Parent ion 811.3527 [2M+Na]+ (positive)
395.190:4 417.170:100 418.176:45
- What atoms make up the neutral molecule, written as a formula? C22H23FN4O2
- Instrument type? Bruker timsTOF Pro 2
- CE: 60 eV
- Collision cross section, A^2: 272.9
